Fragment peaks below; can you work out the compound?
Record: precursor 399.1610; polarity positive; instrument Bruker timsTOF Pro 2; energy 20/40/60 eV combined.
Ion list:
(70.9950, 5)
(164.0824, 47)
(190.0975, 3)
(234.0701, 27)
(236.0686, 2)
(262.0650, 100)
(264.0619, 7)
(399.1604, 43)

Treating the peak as [M+H]+ leaves a neutral of 399.1610 - 1.0073 = 398.1537 Da.
138 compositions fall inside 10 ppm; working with C19H22N6O2S (+3.1 ppm; RDBE 12).
Sub-formulas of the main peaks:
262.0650 C12H12N3O2S+, loss of C7H11N3
234.0701 C11H12N3OS+, loss of C8H11N3O
164.0824 C8H10N3O+, loss of C11H13N3OS
Pieces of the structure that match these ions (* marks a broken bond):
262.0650 *C(=O)c1sc(-c2c(C)c(C)nn(C)c2=O)nc1C
234.0701 *c1sc(-c2c(C)c(C)nn(C)c2=O)nc1C
164.0824 *C(=O)N1CC(n2cc(C)cn2)C1
The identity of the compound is Cc1cnn(C2CN(C(=O)c3sc(-c4c(C)c(C)nn(C)c4=O)nc3C)C2)c1, formula C19H22N6O2S.
